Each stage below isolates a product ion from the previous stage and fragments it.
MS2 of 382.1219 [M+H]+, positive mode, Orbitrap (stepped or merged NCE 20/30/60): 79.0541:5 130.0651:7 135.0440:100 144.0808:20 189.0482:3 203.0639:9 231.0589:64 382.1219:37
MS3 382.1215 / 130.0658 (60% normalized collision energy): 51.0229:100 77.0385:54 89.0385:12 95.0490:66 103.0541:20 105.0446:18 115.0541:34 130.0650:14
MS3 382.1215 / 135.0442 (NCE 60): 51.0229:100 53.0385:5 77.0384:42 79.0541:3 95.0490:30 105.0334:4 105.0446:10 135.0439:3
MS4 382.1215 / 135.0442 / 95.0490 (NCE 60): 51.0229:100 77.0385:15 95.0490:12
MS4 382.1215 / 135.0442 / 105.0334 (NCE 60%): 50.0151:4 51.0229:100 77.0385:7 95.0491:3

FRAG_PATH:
C20H20N3O3S+, minus C11H12N2O3S gives C9H8N+
C20H20N3O3S+, minus C12H13N3OS gives C8H7O2+, minus C2O gives C6H7O+
C20H20N3O3S+, minus C12H13N3OS gives C8H7O2+, minus CH2O gives C7H5O+
{"formula": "C20H19N3O3S", "smiles": "Cc1ccccc1-n1ccnc1SCC(=O)NCc1ccc2c(c1)OCO2"}
